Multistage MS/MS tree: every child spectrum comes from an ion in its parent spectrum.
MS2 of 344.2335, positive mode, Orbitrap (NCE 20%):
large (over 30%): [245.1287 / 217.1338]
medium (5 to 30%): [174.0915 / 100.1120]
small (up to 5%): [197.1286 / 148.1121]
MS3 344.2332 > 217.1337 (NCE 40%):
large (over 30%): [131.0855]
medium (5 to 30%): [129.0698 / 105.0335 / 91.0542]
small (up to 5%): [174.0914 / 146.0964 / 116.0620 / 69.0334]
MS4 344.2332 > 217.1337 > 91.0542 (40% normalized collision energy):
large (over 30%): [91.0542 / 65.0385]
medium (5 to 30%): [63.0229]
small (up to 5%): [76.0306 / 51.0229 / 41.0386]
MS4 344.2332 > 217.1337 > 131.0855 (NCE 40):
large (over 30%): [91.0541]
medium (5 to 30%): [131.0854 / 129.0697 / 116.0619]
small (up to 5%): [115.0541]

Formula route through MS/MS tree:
C20H30N3O2+ -(C7H13NO)-> C13H17N2O+ -(C6H10N2O)-> C7H7+
C20H30N3O2+ -(C7H13NO)-> C13H17N2O+ -(C3H6N2O)-> C10H11+
Fragmented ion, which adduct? [M+H]+
Composition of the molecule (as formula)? C20H29N3O2
Molecular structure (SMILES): CC(NC(=O)N1CCCC1c1ccccc1)C(=O)N1CCCCC1C
